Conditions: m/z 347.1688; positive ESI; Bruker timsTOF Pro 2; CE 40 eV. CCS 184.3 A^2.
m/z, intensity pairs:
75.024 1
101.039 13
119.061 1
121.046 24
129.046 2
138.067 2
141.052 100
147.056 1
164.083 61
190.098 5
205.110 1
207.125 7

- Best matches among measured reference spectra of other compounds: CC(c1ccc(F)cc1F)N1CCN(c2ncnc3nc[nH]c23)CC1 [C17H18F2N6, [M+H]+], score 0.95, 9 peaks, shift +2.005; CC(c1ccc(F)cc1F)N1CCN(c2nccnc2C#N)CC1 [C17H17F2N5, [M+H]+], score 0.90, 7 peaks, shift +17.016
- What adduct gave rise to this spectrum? [M+H]+
- Identify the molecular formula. C18H20F2N4O
- Structure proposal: Fc1ccc(C(C)N2CCN(c3cc(C(N)=O)ccn3)CC2)c(F)c1
